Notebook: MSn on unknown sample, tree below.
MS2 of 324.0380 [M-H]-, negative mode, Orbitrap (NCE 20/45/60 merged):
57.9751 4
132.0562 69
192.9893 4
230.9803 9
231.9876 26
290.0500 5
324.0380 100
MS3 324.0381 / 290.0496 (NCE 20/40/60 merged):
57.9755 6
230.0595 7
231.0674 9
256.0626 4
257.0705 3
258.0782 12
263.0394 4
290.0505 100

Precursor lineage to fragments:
C15H10N5S2-, minus H2S gives C15H8N5S-
Formula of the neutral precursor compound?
C15H11N5S2
Enter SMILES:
Cc1ccncc1Nc1nc(-c2ccc3nsnc3c2)cs1
